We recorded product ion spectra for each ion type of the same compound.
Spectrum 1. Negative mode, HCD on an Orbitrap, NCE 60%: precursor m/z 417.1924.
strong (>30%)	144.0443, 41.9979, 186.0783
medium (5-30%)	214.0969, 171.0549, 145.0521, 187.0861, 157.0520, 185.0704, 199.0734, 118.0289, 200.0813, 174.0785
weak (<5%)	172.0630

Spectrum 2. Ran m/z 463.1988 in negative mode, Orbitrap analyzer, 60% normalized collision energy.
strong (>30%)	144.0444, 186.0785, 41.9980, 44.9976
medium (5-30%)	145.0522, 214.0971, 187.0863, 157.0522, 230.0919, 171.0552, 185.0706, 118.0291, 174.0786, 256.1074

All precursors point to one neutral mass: 418.1997 from 417.1924 as [M-H]-, 418.2006 from 463.1988 as [M+HCOO]-.
Q: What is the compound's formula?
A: C24H26N4O3
Q: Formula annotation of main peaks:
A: from the [M-H]- precursor, 214.0969 C12H12N3O-, 187.0861 C11H11N2O-, 186.0783 C11H10N2O-, 171.0549 C10H7N2O-, 41.9979 CNO-
Q: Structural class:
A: Organoheterocyclic compounds > Azoles > Pyrazoles
Q: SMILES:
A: COc1ccc(-c2n[nH]c(C)c2CC(=O)NCCc2c[nH]c3ccc(OC)cc23)cc1
